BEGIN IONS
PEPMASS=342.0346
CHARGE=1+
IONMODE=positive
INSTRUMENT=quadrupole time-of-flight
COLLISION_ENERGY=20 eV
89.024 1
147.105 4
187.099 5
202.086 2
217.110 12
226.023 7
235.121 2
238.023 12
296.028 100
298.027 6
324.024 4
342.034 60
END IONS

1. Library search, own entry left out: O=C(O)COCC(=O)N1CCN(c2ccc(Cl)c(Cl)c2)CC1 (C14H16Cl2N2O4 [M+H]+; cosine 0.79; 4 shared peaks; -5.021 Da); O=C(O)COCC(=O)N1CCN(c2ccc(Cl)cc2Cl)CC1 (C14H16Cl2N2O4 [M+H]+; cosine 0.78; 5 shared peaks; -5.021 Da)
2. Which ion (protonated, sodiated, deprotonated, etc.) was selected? [M+H]+
3. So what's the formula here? C14H16BrNO4
4. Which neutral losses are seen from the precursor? CH2O2 (formic acid (or H2O + CO)) to 296.028
5. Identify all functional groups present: carboxylic acid; amide; benzene ring; aryl bromide
6. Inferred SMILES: CC1(C)CN(C(=O)COCC(=O)O)c2ccc(Br)cc21
